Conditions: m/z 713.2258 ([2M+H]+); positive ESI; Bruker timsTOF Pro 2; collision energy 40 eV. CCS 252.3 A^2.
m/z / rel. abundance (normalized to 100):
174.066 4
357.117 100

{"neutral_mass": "356.1096", "formula": "C15H15F3N4O3", "fragments": "174.066 C9H8N3O+", "smiles": "Cc1cc2ncc(C(=O)N3CCC(C(=O)O)(C(F)(F)F)C3)c(C)n2n1"}
